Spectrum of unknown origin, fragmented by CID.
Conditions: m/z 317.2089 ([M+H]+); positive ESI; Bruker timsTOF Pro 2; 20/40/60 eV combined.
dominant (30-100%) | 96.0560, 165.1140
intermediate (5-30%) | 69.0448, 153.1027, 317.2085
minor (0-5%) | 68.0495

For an [M+H]+ ion, the uncharged species has mass 317.2089 - 1.0073 = 316.2016 Da.
Even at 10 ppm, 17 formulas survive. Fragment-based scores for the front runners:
C16H24N6O +1.5 ppm, 100%
C13H25FN6O2 -2.1 ppm, 100%
C15H28N2O5 +5.7 ppm, 100%
Spectrum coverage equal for C16H24N6O and C15H28N2O5. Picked C16H24N6O, +1.5 ppm, RDBE 8.
Peak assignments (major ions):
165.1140 C8H13N4+, loss of C8H12N2O
153.1027 C8H13N2O+, loss of C8H12N4
96.0560 C4H6N3+, loss of C12H19N3O
Assign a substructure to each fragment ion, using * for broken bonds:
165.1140 *C1CCN(Cc2cnn(C)n2)C1
153.1027 *Oc1ccnc(CN(C)C)c1
96.0560 *Cc1cnn(C)n1
Best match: dimethyl({[4-({1-[(2-methyl-2H-1,2,3-triazol-4-yl)methyl]pyrrolidin-3-yl}oxy)pyridin-2-yl]methyl})amine (C16H24N6O), SMILES CN(C)Cc1cc(OC2CCN(Cc3cnn(C)n3)C2)ccn1
